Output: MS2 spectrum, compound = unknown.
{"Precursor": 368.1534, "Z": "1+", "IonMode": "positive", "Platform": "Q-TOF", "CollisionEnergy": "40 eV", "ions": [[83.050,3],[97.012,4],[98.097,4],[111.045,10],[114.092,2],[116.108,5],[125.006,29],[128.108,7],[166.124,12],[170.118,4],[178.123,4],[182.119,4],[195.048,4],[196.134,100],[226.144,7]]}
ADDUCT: [M+H]+
FORMULA: C18H25NO5S
SMILES: O=C(N1CCCC(CO)C1)C1(S(=O)(=O)c2ccccc2)CCOCC1
